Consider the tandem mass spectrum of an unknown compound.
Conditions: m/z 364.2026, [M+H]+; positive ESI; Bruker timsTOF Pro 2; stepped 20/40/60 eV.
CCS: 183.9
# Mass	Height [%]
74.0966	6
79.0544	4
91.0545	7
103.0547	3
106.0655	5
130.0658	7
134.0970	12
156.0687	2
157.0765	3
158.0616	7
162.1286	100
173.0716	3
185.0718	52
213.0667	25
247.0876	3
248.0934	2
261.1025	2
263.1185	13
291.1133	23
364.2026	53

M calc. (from [M+H]+): 364.2026 - 1.0073 = 363.1953 Da
At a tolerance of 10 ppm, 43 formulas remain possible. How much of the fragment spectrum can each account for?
C19H26FN3O3 -1.4 ppm, 76%
C22H25N3O2 +1.8 ppm, 97%
C17H26ClN7 +4.1 ppm, 85%
C15H22FN9O +6.0 ppm, 88%
C22H25N3O2 (+1.8 ppm, RDBE 12) gives the best fit to the product ions.
Explaining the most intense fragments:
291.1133 C18H15N2O2+, loss of diethylamine (C4H11N)
263.1185 C17H15N2O+, loss of C5H11NO
213.0667 C12H9N2O2+, loss of C10H17N
185.0718 C11H9N2O+, loss of C11H17NO
162.1286 C11H16N+, loss of C11H10N2O2
Substructures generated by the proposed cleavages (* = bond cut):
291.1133 *C(C(=O)Nc1cc(-c2ncco2)ccc1C)c1ccccc1
213.0667 *C(*)C(=O)Nc1cc(-c2ncco2)ccc1C
162.1286 *C(c1ccccc1)N(CC)CC
Spectrum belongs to 2-(diethylamino)-N-[2-methyl-5-(1,3-oxazol-2-yl)phenyl]-2-phenylacetamide (C22H25N3O2); structure given as CCN(CC)C(C(=O)Nc1cc(-c2ncco2)ccc1C)c1ccccc1.
